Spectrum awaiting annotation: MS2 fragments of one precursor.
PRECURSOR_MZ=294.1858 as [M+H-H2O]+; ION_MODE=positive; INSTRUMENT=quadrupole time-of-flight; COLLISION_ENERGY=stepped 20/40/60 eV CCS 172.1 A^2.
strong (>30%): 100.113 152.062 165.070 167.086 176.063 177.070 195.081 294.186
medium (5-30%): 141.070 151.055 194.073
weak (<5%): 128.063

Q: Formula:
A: C20H25NO2
Q: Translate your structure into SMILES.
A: CCN(CC(C)(C)O)C(=O)C1CC1c1cccc2ccccc12
